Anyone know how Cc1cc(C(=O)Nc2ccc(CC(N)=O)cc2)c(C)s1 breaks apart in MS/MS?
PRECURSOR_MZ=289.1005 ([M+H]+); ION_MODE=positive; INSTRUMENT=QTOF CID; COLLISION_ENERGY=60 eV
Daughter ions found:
139.022 100 C7H7OS+
113.042 3 C6H9S+
111.027 87 C6H7S+
109.012 3 C6H5S+
106.065 17 C7H8N+
97.010 3 C5H5S+
89.039 12 C7H5+
85.010 11
82.995 5
79.053 16 C6H7+
78.046 31 C6H6+
77.039 63 C6H5+
70.995 17
67.054 33
65.039 7
